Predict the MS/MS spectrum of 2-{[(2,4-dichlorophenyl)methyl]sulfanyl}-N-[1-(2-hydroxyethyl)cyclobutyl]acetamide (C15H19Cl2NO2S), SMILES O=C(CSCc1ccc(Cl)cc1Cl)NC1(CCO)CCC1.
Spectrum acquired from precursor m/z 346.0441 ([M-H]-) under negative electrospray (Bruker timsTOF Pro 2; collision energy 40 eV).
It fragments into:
{"productMz": [98.0599, 108.0465, 126.0928, 129.0272, 156.1038, 159.0350, 168.9868, 187.0655, 189.9397],
 "relInt": [24, 6, 100, 48, 7, 16, 2, 36, 4],
 "ann": ["C5H8NO-", "C6H6NO-", "C7H12NO-", "C5H7NOS-", "C8H14NO2-", "C6H9NO2S-", "", "", ""]}
CCS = 179.0
